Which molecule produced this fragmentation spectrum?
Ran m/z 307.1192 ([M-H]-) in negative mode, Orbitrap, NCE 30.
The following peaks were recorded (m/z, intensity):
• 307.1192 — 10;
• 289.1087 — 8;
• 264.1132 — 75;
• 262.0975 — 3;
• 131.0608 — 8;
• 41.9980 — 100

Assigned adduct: [M-H]-. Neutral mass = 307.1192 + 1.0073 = 308.1265 Da.
Entry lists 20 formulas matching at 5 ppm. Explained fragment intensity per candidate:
C9H20N6O4S -0.6 ppm, 96%
C12H16F4N4O +1.5 ppm, 96%
C9H17F5N4O2 -2.2 ppm, 96%
C17H16N4O2 -2.8 ppm, 100%
C8H18FN8O2P -3.1 ppm, 100%
Tie-break: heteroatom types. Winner C17H16N4O2 (-2.8 ppm, RDBE 12); runner-up C8H18FN8O2P needs more element kinds.
Assigned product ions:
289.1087 C17H13N4O-, loss of water (H2O)
264.1132 C16H14N3O-, loss of isocyanic acid (CHNO)
262.0975 C16H12N3O-, loss of formamide (or NH3 + CO) (CH3NO)
131.0608 C8H7N2-, loss of C9H8N2O2
41.9980 CNO-, loss of C16H15N3O; cyanate
Which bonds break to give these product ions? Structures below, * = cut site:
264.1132 *Cn1c(CNC(=O)c2ccccc2)nc2ccccc21
262.0975 *Cn1c(CNC(=O)c2ccccc2)nc2ccccc21
Assigned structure NC(=O)Cn1c(CNC(=O)c2ccccc2)nc2ccccc21; molecular formula C17H16N4O2.
